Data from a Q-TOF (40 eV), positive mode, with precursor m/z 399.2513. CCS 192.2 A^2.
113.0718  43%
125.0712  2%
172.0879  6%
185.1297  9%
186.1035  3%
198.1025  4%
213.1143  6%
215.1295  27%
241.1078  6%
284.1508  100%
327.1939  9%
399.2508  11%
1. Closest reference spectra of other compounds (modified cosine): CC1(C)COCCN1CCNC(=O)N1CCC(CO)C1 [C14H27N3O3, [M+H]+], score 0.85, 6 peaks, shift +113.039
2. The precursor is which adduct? [M+H]+
3. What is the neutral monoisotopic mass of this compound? 398.2430
4. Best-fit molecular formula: C21H30N6O2
5. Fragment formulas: 284.1508 C15H18N5O+; 215.1295 C12H15N4+; 113.0718 C5H9N2O+
6. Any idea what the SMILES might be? CC1(C)COCCN1CCNC(=O)N1CCn2c(Cc3ccccc3)nnc2C1
